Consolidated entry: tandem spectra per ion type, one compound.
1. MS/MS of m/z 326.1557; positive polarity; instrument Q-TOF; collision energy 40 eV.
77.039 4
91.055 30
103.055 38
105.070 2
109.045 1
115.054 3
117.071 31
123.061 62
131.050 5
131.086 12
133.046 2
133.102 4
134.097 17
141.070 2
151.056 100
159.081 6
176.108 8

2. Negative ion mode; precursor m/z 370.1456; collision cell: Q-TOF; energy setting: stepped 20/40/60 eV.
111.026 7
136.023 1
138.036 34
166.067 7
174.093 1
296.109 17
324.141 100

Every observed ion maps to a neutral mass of 325.1484 from 326.1557 as [M+H]+; 325.1474 from 370.1456 as [M+HCOO]-.
Elemental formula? C20H20FNO2
Determine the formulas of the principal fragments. from the [M+HCOO]- precursor, 324.141 C20H19FNO2-; 166.067 C9H9FNO-; 138.036 C7H5FNO-; 111.026 C6H4FO-
What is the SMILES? O=C(CC1CC1c1ccccc1)NC1CCOc2c(F)cccc21
